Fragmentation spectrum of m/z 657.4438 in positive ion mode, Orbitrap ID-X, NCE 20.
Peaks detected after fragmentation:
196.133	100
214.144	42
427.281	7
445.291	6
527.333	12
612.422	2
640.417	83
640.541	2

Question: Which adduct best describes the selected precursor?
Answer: [M+NH4]+
Question: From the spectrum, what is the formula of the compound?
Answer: C33H57N3O9
Question: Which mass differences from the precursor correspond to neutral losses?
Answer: H3N (ammonia from the adduct) to 640.417
Question: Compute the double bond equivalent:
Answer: 7
Question: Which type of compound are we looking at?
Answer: Organic acids and derivatives > Peptidomimetics > Depsipeptides
Question: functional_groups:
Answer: lactone, lactam
Question: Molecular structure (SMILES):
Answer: CC(C)C1OC(=O)C(C(C)C)N(C)C(=O)C(C(C)C)OC(=O)C(C(C)C)N(C)C(=O)C(C(C)C)OC(=O)C(C(C)C)N(C)C1=O
Question: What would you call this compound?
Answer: Enniatin B
